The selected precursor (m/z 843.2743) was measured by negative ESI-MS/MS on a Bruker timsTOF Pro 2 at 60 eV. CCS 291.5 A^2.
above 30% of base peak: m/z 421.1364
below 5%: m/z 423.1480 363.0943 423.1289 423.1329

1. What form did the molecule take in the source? [2M-H]-
2. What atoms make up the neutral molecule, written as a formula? C22H22N4O3S
